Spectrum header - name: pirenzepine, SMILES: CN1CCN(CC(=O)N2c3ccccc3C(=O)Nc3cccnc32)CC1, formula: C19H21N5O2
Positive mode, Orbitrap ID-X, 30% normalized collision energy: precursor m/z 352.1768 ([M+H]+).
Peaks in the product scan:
strong (>30%): 113.1069
medium (5-30%): 70.0648 252.0766
weak (<5%): 352.1769
